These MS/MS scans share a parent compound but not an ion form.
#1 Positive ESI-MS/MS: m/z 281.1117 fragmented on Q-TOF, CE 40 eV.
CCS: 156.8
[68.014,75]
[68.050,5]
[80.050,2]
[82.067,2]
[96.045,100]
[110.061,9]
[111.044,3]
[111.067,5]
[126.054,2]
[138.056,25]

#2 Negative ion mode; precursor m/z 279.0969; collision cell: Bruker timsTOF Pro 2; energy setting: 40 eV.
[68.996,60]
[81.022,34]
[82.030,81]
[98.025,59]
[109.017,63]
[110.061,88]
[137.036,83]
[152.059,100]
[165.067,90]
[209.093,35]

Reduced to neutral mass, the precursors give 280.1044 from 281.1117 as [M+H]+, 280.1042 from 279.0969 as [M-H]-.
1. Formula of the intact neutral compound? C11H15F3N2O3
2. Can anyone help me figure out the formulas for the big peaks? from the [M+H]+ precursor, 111.067 C6H9NO+, 96.045 C5H6NO+, 68.050 C4H6N+
3. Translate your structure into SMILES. CCc1noc(C)c1C(=O)NCC(C)(O)C(F)(F)F
4. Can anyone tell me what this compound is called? 3-ethyl-5-methyl-N-(3,3,3-trifluoro-2-hydroxy-2-methylpropyl)-1,2-oxazole-4-carboxamide
